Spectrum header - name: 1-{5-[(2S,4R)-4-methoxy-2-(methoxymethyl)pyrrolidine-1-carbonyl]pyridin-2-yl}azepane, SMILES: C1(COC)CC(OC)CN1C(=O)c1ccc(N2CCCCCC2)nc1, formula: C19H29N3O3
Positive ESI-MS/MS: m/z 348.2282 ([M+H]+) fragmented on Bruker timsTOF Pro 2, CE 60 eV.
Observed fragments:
big peaks (> 30 %) at m/z 203.119 / 176.132 / 133.041 / 121.041.
mid-size peaks (5–30 %) at m/z 175.124 / 135.056 / 205.135 / 98.097.
